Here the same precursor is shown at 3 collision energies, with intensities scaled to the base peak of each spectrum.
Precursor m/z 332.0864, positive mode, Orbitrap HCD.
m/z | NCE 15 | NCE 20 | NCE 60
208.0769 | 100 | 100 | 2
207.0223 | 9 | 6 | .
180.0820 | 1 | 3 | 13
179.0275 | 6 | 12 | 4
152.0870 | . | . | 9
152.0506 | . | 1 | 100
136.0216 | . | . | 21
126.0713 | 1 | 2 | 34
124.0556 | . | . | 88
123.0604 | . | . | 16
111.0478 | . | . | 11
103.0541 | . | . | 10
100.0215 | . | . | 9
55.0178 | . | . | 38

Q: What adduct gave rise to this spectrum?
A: [M+H]+
Q: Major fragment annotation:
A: 180.0820 C10H11FNO+, 179.0275 C8H7N2OS+, 152.0506 C8H7FNO+, 126.0713 C7H9FN+, 124.0556 C7H7FN+, 55.0178 C3H3O+
Q: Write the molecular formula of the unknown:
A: C16H14FN3O2S
Q: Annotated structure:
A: CN(C(=O)CCc1nc(-c2cccs2)no1)c1ccccc1F
